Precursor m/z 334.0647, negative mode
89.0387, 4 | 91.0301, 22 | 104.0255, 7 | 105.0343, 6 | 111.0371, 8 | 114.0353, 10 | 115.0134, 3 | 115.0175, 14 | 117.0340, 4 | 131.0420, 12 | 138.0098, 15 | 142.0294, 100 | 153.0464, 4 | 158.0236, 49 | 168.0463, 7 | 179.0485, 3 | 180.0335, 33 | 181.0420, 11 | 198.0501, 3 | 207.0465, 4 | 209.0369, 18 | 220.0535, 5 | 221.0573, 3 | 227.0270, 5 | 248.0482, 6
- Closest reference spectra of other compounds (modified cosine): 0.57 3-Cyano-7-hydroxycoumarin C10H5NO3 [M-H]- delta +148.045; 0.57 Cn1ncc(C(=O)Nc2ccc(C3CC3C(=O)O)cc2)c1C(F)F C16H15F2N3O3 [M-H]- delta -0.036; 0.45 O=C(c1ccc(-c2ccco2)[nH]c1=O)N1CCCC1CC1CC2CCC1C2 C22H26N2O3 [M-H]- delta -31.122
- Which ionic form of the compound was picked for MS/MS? [M-H]-
- Give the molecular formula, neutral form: C15H11F2N3O4
- Suggested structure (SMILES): Cn1ncc(C(=O)Nc2ccc3oc(C(=O)O)cc3c2)c1C(F)F
- Which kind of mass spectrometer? Bruker timsTOF Pro 2
- Which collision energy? 60 eV
- Collision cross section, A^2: 196.2
